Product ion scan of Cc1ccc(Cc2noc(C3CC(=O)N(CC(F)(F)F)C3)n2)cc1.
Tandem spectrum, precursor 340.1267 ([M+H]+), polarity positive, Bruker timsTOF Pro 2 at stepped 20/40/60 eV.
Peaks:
# m/z (Th)	Intensity
77.0386	12
79.0542	11
105.0703	100
120.0813	10
132.0690	18
147.0921	49
201.1025	20
229.0975	20
